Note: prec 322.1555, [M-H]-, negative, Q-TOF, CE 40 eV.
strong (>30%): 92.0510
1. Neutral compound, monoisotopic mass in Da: 323.1634
2. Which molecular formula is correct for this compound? C19H21N3O2
3. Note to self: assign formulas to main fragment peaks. 92.0510 C6H6N-
4. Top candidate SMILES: Cc1ccc(CN2CCC(NC(=O)Cc3ccncc3)C2=O)cc1
